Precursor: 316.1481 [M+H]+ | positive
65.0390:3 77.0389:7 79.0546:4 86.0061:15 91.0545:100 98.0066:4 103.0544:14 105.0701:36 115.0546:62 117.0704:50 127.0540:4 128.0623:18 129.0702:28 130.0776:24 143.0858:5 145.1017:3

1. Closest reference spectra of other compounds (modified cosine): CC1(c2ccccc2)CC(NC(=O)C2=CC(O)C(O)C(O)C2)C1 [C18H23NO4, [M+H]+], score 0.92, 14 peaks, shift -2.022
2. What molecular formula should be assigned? C17H21N3OS
3. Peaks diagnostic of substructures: 91.0545 = benzyl/tropylium; 77.0389 = phenyl
4. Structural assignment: CC1CC1C(NC(=O)N(C)Cc1nccs1)c1ccccc1
5. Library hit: 3-methyl-1-[(2-methylcyclopropyl)(phenyl)methyl]-3-[(1,3-thiazol-2-yl)methyl]urea
6. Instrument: Bruker timsTOF Pro 2
7. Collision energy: 60 eV
8. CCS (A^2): 171.8
